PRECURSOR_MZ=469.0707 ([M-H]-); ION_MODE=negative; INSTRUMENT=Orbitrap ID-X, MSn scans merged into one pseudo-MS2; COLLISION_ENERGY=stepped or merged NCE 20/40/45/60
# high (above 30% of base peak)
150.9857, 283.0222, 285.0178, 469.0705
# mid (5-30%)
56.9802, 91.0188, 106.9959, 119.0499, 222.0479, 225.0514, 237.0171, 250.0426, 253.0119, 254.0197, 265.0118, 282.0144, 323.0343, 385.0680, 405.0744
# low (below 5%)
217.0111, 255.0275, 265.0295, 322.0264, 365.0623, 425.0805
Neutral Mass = 470.0800
Precursor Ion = C25H16F3O4S-
Fragments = 425.0805 C24H16F3O2S-, 285.0178 C19H6FS-, 119.0499 C8H7O-, 91.0188 C6H3O-
Neutral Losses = CO2 (carbon dioxide) to 425.0805
Formula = C25H17F3O4S
Rdbe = 16
Class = Cinnamic acids
Groups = carboxylic acid, phenol, benzene ring, thiophene, aryl fluoride
Smiles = CC(F)(F)c1cc(F)ccc1-c1sc2cc(O)ccc2c1Oc1ccc(C=CC(=O)O)cc1
